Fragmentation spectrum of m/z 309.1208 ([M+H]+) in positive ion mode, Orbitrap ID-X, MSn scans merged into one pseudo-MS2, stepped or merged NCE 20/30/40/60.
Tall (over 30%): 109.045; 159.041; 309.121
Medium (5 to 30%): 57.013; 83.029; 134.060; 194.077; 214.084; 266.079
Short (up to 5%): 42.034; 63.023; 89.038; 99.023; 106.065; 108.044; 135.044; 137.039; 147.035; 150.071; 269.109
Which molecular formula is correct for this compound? C16H15F3N2O
Deduced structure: FC(F)(F)c1ccccc1CN1CC(Oc2ccncc2)C1
